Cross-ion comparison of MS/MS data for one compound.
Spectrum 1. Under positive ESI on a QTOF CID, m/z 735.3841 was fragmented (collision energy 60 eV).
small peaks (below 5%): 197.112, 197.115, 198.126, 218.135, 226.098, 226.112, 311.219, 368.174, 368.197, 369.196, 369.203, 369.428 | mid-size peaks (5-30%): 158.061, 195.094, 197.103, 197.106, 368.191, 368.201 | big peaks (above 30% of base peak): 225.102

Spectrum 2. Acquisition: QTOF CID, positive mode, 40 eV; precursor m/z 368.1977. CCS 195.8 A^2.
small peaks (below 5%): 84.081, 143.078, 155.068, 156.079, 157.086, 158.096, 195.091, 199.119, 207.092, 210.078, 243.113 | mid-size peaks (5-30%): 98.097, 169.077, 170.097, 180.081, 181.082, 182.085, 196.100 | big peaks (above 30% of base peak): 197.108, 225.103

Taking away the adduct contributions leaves 367.1884 from 735.3841 as [2M+H]+, 367.1904 from 368.1977 as [M+H]+.
1. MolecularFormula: C21H25N3O3
2. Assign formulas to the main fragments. from the [2M+H]+ precursor, 368.197 C21H26N3O3+, 226.098 C13H12N3O+, 225.102 C14H13N2O+, 197.106 C13H13N2+
3. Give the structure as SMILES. Cc1ccccc1-n1ncc(C(=O)OCC(=O)N2CCCCC2)c1C1CC1
